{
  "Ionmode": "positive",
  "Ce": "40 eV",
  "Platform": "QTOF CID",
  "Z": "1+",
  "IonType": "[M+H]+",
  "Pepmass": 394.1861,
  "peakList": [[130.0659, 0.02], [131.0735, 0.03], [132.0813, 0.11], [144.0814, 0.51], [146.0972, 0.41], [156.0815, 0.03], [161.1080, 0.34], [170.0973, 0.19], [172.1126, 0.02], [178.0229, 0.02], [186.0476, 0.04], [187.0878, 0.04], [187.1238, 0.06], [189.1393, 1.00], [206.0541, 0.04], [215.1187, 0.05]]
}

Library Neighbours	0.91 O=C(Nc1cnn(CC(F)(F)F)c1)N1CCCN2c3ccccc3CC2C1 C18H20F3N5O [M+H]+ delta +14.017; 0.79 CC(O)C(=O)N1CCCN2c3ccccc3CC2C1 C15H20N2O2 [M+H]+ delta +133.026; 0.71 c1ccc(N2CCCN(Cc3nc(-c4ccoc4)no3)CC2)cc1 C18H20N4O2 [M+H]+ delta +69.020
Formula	C19H22F3N5O
Fragments	215.1187 C13H15N2O+, 206.0541 C7H7F3N3O+, 187.0878 C11H11N2O+, 186.0476 C7H6F2N3O+, 132.0813 C9H10N+
Smiles	CCn1ncc(NC(=O)N2CCCN3c4ccccc4CC3C2)c1C(F)(F)F
